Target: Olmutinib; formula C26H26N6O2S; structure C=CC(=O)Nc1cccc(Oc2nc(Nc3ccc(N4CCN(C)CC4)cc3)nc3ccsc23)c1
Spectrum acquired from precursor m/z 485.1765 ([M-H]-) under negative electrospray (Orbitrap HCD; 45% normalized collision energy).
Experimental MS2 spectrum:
S, >30% | 162.0556,120.0452
M, 5-30% | 108.0452
W, <5% | 340.1237
